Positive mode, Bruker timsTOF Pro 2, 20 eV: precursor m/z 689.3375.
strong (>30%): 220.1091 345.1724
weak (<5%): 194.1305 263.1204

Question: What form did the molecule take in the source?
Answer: [2M+H]+
Question: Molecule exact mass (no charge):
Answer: 344.1649
Question: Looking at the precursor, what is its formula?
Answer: C36H43F2N8O4+
Question: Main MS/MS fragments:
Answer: 345.1724 C18H22FN4O2+
Question: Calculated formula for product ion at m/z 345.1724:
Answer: C18H22FN4O2+
Question: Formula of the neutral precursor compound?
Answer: C18H21FN4O2
Question: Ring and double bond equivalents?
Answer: 10
Question: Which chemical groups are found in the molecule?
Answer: amide, lactam, benzene ring, pyrazole, aryl fluoride
Question: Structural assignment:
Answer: Cc1cc(F)cc(NC(=O)C2CCC(=O)N(C)C2c2cnn(C)c2)c1
